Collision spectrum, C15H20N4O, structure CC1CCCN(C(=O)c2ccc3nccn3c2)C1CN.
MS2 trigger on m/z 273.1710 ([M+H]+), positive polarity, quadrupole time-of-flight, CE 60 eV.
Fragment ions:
90.035,"22.8"; 91.030,"2.1"; 117.045,"100.0" "C7H5N2+"; 119.061,"2.4" "C7H7N2+"; 145.040,"26.6" "C8H5N2O+"
